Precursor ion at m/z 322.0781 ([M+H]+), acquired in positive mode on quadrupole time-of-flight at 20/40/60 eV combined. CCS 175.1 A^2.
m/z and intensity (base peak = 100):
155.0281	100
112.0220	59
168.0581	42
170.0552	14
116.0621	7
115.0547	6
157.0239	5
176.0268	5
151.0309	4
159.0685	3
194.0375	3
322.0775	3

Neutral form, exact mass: 321.0703. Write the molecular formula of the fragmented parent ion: C15H17ClN3OS+. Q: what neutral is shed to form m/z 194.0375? C7H9Cl. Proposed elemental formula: C15H16ClN3OS. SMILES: O=C(NCCc1nccs1)N1CCc2c(Cl)cccc2C1.
